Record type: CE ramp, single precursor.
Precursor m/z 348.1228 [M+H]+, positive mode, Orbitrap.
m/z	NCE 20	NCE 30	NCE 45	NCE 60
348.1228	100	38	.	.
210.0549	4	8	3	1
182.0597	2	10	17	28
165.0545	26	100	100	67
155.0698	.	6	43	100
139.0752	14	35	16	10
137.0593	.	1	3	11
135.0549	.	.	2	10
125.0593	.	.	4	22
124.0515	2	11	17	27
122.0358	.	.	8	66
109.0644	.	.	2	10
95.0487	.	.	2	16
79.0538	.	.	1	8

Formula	C21H17NO4
Smiles	COc1cc(OC)cc(C(=O)Nc2ccc3c(c2)oc2ccccc23)c1
